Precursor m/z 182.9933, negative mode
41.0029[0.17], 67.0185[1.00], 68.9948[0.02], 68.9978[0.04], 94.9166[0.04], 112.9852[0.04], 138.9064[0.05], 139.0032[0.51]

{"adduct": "[M-H]-", "formula": "C7H4O6", "fragments": "139.0032 C6H3O4-, 67.0185 C4H3O-", "class": "Pyrans / Pyranones and derivatives", "name": "Chelidonic acid", "smiles": "O=C(O)c1cc(=O)cc(C(=O)O)o1", "main_family": "Papaveraceae", "instrument": "Orbitrap ID-X", "collision_energy": "stepped or merged NCE 15/20/60"}
